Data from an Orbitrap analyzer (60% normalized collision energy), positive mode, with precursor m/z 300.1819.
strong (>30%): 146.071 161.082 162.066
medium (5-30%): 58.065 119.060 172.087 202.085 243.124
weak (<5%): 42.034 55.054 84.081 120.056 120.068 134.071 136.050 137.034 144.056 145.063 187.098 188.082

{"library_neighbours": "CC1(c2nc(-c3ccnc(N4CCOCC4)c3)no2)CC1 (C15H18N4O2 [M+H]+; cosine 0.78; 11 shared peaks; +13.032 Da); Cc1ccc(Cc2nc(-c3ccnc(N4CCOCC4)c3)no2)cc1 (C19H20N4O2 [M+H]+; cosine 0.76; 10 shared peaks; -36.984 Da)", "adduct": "[M+H]+", "formula": "C16H21N5O", "smiles": "CN1CCN(c2ccc(-c3noc(CC4CC4)n3)cn2)CC1"}
